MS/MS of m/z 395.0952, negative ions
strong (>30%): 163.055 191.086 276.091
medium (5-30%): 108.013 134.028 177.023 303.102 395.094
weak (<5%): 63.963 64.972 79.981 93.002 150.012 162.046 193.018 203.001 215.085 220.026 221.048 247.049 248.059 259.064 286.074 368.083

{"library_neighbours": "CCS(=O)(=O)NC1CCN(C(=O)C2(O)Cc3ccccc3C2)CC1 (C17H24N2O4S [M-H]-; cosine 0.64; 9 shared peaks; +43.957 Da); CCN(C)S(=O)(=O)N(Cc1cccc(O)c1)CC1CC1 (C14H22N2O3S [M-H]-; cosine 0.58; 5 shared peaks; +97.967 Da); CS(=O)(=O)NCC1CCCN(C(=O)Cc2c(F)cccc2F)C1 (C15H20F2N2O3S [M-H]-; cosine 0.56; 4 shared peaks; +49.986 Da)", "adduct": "[M-H]-", "neutral_mass": "396.1023", "formula": "C17H21ClN4O3S", "fragments": "303.102 C15H16ClN4O-; 276.091 C14H15ClN3O-; 191.086 C7H15N2O2S-; 177.023 C9H6ClN2-; 163.055 C5H11N2O2S-; 134.028 C4H8NO2S-; 108.013 C2H6NO2S-; 79.981 H2NO2S-", "smiles": "CCS(=O)(=O)NC1CCN(C(=O)c2cnn(-c3ccc(Cl)cc3)c2)CC1", "instrument": "Bruker timsTOF Pro 2", "collision_energy": "40 eV", "ccs": "190.4"}
